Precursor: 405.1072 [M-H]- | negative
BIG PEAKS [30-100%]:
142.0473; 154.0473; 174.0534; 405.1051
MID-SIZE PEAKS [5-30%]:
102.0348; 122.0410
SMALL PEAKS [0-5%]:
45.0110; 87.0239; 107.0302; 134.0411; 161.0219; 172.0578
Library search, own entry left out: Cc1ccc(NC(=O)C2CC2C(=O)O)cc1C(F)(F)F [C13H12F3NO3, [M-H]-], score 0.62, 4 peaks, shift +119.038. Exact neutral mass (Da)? 406.1140. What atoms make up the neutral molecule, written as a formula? C20H17F3N2O4. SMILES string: COc1cccc2c1c(O)c(C(=O)N(C)c1ccc(C(F)(F)F)cc1)c(=O)n2C. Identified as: Tasquinimod. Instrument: Orbitrap ID-X, MSn scans merged into one pseudo-MS2. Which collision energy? NCE 20/30/40/60 merged.
